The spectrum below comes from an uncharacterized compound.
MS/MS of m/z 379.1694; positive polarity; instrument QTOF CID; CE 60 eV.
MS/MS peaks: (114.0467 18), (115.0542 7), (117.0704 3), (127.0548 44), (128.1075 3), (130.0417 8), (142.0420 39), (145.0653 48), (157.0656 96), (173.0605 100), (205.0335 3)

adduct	[M+H]+
formula	C19H26N2O4S
smiles	C1COCC(C)(C)N1CCNS(=O)(=O)c1ccc(OC)c2ccccc12
